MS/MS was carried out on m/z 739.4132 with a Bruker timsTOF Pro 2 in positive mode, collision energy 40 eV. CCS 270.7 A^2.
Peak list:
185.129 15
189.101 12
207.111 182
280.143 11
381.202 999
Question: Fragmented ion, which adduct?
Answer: [2M+Na]+
Question: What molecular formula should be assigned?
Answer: C18H26N6O2
Question: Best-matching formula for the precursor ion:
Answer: C36H52N12NaO4+
Question: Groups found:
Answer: amide; alcohol; tertiary amine; benzene ring; piperidine
Question: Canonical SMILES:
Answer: CNC(=O)CC1(O)CCCN(Cc2nnnn2-c2c(C)cccc2C)C1
